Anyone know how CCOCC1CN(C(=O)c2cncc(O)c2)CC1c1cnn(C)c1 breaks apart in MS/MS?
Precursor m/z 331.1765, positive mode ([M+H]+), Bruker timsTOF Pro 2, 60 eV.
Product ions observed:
{"mz_array": [76.0180, 77.0390, 94.0289, 95.0604, 96.0448, 122.0240, 124.0397, 151.0503],
 "intensity_array": [6, 2, 100, 13, 13, 17, 13, 2]}
